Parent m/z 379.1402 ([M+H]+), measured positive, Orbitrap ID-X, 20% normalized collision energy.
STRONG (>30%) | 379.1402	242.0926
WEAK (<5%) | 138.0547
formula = C20H18N4O4
precursor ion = C20H19N4O4+
fragments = 242.0926 C13H12N3O2+
smiles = O=C(Nc1ccc2c(c1)OCO2)Nc1ccc2nc3n(c(=O)c2c1)CCCC3
name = 3-(2H-1,3-BENZODIOXOL-5-YL)-1-{11-OXO-6H,7H,8H,9H,11H-PYRIDO[2,1-B]QUINAZOLIN-2-YL}UREA
